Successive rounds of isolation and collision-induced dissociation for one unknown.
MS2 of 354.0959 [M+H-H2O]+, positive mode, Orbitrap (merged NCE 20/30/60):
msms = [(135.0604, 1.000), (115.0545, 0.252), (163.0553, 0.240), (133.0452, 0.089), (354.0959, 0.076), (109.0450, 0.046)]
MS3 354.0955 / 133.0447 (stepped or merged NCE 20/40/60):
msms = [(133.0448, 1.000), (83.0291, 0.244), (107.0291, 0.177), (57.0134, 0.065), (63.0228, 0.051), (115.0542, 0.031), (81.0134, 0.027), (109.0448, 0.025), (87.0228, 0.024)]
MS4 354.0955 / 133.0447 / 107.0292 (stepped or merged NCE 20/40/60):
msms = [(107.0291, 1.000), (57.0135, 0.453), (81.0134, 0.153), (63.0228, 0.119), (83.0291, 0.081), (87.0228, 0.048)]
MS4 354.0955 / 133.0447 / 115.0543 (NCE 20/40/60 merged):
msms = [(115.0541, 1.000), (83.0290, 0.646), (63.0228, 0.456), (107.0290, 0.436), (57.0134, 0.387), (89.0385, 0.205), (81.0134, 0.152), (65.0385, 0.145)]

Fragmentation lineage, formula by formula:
C20H17FNO2S+, minus C11H11NO2S gives C9H6F+, minus C2H2 gives C7H4F+
Top-ranked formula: C20H18FNO3S
Best-matching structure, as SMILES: O=C(NCC(O)c1ccc(-c2ccco2)s1)C1(c2ccc(F)cc2)CC1
